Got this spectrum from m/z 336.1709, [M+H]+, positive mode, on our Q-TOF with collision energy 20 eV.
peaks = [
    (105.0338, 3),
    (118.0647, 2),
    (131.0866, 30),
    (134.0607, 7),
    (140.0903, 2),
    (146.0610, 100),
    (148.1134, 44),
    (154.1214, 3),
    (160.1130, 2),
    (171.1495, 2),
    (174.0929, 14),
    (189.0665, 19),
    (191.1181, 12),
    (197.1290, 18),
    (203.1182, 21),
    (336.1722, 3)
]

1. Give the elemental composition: C20H21N3O2
2. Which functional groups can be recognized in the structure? lactam, urea, benzene ring
3. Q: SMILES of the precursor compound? O=C1Cc2cc(CNC(=O)NCC3CC3c3ccccc3)ccc2N1
